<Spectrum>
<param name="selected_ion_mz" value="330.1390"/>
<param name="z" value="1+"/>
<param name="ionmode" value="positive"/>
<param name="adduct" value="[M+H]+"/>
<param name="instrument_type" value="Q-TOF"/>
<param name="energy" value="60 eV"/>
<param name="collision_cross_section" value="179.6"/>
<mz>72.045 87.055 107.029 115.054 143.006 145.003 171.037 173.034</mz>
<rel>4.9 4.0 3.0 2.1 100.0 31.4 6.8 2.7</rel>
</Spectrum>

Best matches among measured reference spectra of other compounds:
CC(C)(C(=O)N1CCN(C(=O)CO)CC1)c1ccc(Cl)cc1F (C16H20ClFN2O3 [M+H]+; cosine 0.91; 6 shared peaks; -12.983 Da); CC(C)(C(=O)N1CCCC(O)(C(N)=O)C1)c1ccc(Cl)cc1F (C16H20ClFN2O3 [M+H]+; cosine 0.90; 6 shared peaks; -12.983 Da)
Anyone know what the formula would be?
C15H21ClFN3O2
Write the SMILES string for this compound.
CN(C)C(=O)NCCNC(=O)C(C)(C)c1ccc(Cl)cc1F
